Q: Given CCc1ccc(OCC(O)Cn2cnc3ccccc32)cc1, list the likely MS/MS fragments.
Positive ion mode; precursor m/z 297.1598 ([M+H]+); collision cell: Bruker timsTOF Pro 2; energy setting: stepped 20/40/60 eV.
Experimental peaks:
over 30%: 119.0608 [C7H7N2+],131.0610 [C8H7N2+],132.0685 [C8H8N2+],297.1606 [C18H21N2O2+]. 5 to 30%: 77.0386 [C6H5+],105.0701 [C8H9+],159.0924 [C10H11N2+]. up to 5%: 79.0543 [C6H7+].
CCS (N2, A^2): 173.8
